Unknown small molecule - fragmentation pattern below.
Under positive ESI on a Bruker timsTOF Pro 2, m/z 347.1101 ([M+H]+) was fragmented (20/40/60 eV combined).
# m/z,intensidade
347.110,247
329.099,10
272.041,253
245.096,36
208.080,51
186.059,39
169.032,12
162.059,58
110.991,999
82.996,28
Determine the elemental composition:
C14H22N2O4S2
Predicted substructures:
amide; alcohol; sulfonamide; piperidine; thiophene
Report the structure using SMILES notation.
c1ccsc1C(=O)N1CCCC(CS(=O)(=O)NCC(C)O)C1
Any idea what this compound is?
N-(2-hydroxypropyl)-1-[1-(thiophene-2-carbonyl)piperidin-3-yl]methanesulfonamide
